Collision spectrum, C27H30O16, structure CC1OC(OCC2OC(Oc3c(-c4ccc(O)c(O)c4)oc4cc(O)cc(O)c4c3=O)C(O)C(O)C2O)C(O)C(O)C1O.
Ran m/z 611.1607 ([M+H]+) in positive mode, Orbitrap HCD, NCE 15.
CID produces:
465.1031 / 0.03 [C21H21O12+], 303.0499 / 1.00 [C15H11O7+], 147.0647 / 0.03 [C6H11O4+], 129.0541 / 0.09 [C6H9O3+], 85.0279 / 0.09 [C4H5O2+], 71.0487 / 0.03 [C4H7O+]
